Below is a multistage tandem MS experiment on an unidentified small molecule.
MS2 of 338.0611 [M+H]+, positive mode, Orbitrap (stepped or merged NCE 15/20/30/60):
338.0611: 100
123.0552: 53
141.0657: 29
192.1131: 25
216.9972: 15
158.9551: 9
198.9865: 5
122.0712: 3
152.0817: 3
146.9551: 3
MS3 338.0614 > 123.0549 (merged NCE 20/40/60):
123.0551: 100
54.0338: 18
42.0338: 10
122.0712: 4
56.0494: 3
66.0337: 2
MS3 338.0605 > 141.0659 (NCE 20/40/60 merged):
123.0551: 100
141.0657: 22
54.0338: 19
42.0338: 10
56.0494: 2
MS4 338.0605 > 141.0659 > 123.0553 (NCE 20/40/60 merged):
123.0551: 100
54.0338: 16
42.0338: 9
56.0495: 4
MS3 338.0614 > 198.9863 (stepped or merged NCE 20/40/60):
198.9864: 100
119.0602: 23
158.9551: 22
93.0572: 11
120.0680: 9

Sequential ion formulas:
C13H17BrN5O+ -(C7H10BrN3)-> C6H7N2O+
C13H17BrN5O+ -(C6H9N3O)-> C7H8BrN2+
formula: C13H16BrN5O
smiles: Cc1cc(C(=O)N2CC(Cn3cc(Br)cn3)C2)nn1C
